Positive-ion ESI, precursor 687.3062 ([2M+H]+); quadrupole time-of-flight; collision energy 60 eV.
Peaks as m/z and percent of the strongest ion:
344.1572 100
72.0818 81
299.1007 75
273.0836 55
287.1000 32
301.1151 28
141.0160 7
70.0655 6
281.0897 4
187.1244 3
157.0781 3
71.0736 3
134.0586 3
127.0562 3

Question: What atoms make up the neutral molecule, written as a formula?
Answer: C19H19F2N3O
Question: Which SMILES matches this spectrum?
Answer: CN(C)CCn1ccc2cc(NC(=O)c3c(F)cccc3F)ccc21
